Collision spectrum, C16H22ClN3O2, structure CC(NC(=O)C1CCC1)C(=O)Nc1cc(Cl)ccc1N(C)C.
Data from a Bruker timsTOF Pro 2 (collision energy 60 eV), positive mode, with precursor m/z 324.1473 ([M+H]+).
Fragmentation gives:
+++ [above 30% of base peak]: 141.0224 156.0457
++ [5-30%]: 83.0500 [C5H7O+] 114.0108 155.0377 [C7H8ClN2+] 167.0369 [C8H8ClN2+] 171.0695 [C8H12ClN2+] 195.0326 [C9H8ClN2O+] 207.0700 [C11H12ClN2+]
+ [below 5%]: 126.0116 [C6H5ClN+] 131.0603 [C8H7N2+] 138.0126 153.0215 [C7H6ClN2+] 157.0418 165.0221 [C8H6ClN2+]
Collision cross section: 176.5
